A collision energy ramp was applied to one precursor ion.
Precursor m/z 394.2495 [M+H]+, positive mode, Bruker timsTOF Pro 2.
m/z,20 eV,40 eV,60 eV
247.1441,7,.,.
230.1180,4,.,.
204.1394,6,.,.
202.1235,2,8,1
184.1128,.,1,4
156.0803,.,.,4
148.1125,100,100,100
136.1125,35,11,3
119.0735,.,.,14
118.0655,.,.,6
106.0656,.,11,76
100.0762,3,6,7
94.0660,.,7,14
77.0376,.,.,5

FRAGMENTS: 148.1125 C10H14N+, 136.1125 C9H14N+, 119.0735 C8H9N+, 106.0656 C7H8N+, 94.0660 C6H8N+
FORMULA: C24H31N3O2
NAME: rac-(2R,3aR,7aR)-2-phenyl-N-{[4-(propylamino)phenyl]methyl}-octahydrofuro[3,2-b]pyridine-4-carboxamide
SMILES: CCCNc1ccc(CNC(=O)N2CCCC3OC(c4ccccc4)CC32)cc1
